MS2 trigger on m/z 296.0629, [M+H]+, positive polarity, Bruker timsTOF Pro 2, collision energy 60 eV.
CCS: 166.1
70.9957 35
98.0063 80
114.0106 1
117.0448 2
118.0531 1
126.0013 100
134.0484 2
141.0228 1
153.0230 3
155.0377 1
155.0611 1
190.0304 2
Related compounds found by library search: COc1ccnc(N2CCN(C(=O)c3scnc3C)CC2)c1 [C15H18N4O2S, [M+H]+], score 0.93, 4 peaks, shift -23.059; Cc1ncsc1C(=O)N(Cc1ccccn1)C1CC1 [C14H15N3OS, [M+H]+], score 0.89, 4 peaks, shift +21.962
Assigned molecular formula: C13H14ClN3OS
Give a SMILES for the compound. CCNc1ccc(Cl)cc1NC(=O)c1scnc1C
